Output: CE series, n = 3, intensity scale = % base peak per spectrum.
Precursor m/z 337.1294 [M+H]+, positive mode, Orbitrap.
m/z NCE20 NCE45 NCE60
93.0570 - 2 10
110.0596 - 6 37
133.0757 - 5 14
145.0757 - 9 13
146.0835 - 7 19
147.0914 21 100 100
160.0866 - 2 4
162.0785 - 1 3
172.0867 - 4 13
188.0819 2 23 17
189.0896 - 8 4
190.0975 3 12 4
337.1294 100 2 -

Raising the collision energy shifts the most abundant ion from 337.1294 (C18H17N4O3+) to 147.0914 (C9H11N2+).
Question: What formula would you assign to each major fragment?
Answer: 190.0975 C10H12N3O+, 188.0819 C10H10N3O+, 172.0867 C10H10N3+, 147.0914 C9H11N2+, 146.0835 C9H10N2+, 145.0757 C9H9N2+, 133.0757 C8H9N2+, 93.0570 C6H7N+
Question: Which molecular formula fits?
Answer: C18H16N4O3
Question: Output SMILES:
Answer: N(N=Cc1ccc2c(c1)OCO2)C(=O)c1c(C)nc2cc(C)ccn12
